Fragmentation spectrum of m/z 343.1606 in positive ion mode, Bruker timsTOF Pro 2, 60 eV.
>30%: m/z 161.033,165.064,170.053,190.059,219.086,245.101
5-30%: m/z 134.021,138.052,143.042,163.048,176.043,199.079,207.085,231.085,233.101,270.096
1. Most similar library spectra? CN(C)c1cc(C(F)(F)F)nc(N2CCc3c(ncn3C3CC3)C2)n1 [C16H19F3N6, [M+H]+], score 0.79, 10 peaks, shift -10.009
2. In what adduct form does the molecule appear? [M+H]+
3. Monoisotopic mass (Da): 342.1528
4. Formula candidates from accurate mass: C13H17F3N8 (+1.5 ppm), C11H23FN4O7 (-5.1 ppm), C18H22N4OS (+5.5 ppm), C10H26N6O3S2 (+7.4 ppm), C15H20F2N4O3 (+8.7 ppm); 54 CHNOPSFCl formulas within 10 ppm
5. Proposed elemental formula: C13H17F3N8
6. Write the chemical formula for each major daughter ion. 219.086 C8H10F3N4+; 190.059 C7H7F3N3+; 161.033 C6H4F3N2+
7. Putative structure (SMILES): C1CC(c2nnn[nH]2)CN(c2nc(N(C)C)cc(C(F)(F)F)n2)C1
